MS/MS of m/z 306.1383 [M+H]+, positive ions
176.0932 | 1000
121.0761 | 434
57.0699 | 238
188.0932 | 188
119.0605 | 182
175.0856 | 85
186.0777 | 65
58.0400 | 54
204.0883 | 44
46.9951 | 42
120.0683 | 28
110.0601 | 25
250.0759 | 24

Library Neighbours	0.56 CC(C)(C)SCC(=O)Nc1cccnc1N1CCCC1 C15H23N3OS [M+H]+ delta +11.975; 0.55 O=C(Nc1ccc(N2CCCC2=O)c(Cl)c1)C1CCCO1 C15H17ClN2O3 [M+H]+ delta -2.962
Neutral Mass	305.1310
Formula	C14H19N5OS
Groups	amide; thioether; pyridine
Name	2-(tert-butylsulfanyl)-N-[5-(6-methylpyridin-2-yl)-4H-1,2,4-triazol-3-yl]acetamide
Smiles	Cc1cccc(-c2nc(NC(=O)CSC(C)(C)C)n[nH]2)n1
Instrument	Orbitrap ID-X
Collision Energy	NCE 60
